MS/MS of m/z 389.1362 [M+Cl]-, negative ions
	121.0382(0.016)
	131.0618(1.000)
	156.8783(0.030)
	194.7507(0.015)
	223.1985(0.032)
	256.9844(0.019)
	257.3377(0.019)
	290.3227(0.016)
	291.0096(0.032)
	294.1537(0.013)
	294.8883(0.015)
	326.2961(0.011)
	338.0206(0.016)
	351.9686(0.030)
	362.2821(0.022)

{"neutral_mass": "354.1667", "formula": "C17H21F3N4O", "fragments": "131.0618 C8H7N2-", "rdbe": "8", "groups": "urea; benzene ring; piperidine; imidazole; trifluoromethyl", "smiles": "Cc1nc2ccccc2n1CCNC(=O)N1CCCC(C(F)(F)F)C1", "instrument": "Bruker timsTOF Pro 2", "collision_energy": "60 eV", "ccs": "272.6"}
